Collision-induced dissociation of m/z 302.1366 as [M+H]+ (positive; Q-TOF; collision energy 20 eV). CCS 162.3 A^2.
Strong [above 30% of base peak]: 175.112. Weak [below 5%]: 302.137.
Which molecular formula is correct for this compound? C15H18F3NO2. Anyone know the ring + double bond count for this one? 6. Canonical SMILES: COc1ccc2c(c1)CCCC2CNC(=O)CC(F)(F)F.
